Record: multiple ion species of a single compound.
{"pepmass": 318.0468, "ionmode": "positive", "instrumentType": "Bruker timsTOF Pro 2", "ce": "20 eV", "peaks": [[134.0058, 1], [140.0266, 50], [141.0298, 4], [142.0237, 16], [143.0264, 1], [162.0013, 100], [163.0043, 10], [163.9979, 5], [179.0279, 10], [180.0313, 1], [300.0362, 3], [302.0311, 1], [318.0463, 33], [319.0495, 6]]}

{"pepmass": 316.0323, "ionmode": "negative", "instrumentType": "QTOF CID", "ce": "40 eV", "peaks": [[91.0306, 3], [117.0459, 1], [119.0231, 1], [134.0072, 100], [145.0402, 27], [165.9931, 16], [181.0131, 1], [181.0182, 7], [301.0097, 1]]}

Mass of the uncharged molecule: 317.0395 from 318.0468 as [M+H]+; 317.0396 from 316.0323 as [M-H]-.
FORMULA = C15H12ClN3OS
FRAGMENTS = from the [M+H]+ precursor, 300.0362 C15H11ClN3S+; 179.0279 C8H7N2OS+; 162.0013 C8H4NOS+; 140.0266 C7H7ClN+
SMILES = c12cc(C(=O)NC(C)c3ccc(Cl)cn3)ccc1ncs2
